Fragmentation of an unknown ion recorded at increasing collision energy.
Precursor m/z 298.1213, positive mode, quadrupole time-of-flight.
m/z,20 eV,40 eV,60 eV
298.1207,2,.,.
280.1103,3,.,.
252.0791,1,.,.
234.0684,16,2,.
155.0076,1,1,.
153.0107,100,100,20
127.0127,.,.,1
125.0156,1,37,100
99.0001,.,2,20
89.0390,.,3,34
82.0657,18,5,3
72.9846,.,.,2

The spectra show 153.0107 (C8H6ClO+) as the strongest signal at low energy, with 125.0156 (C7H6Cl+) taking its place at high energy.
1. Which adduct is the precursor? [M+H]+
2. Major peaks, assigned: 234.0684 C13H13ClNO+, 153.0107 C8H6ClO+, 125.0156 C7H6Cl+, 89.0390 C7H5+, 82.0657 C5H8N+
3. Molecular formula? C15H20ClNO3
4. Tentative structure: CCOC1CC(O)(CNC(=O)c2cccc(C)c2Cl)C1
